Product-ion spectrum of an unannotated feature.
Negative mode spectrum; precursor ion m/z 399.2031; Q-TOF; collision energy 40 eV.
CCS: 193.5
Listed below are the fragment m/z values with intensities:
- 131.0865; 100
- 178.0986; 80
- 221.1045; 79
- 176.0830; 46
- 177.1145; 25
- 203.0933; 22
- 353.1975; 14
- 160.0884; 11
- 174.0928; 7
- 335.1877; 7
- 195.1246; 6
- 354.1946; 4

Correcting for [M+HCOO]-, the parent compound comes out at 399.2031 - 44.9982 = 354.2049 Da.
37 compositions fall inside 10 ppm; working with C20H26N4O2 (-1.9 ppm; RDBE 10).
Top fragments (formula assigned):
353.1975 C20H25N4O2-, loss of formic acid from the adduct (CH2O2)
221.1045 C10H13N4O2-, loss of C11H14O2
203.0933 C10H11N4O-, loss of C11H16O3
178.0986 C9H12N3O-, loss of C12H15NO3
177.1145 C9H13N4-, loss of C12H14O4
176.0830 C9H10N3O-, loss of C12H17NO3
174.0928 C11H12NO-, loss of C10H15N3O3
160.0884 C9H10N3-, loss of C12H17NO4
131.0865 C10H11-, loss of C11H16N4O4
Fragmentation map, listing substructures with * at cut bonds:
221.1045 *C(=O)NCC1CC(c2nnc(C)[nH]2)CC1O
203.0933 *C(=O)NCC1CC(c2nnc(C)[nH]2)CC1*
178.0986 *CC1CC(c2nnc(C)[nH]2)CC1O
177.1145 *NCC1CC(c2nnc(C)[nH]2)CC1*
On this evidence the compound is N-{[(1R,2R,4S)-2-hydroxy-4-(5-methyl-4H-1,2,4-triazol-3-yl)cyclopentyl]methyl}-4-(4-methylphenyl)but-3-enamide (C20H26N4O2), SMILES Cc1ccc(C=CCC(=O)NCC2CC(c3nnc(C)[nH]3)CC2O)cc1.
